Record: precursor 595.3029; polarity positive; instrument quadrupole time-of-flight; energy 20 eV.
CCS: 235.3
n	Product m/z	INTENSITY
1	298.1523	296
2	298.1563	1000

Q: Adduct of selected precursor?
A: [2M+H]+
Q: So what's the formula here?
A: C17H19N3O2
